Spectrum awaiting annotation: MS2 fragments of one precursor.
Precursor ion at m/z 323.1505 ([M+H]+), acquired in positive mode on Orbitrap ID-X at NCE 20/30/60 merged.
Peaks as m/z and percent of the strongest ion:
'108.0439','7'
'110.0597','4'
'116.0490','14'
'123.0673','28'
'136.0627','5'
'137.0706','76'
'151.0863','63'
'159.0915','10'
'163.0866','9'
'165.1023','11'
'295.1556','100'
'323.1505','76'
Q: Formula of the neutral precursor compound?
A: C18H18N4O2
Q: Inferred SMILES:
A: COc1cc(N2CCN(Cc3cccc(C#N)c3)CC2=O)ccn1
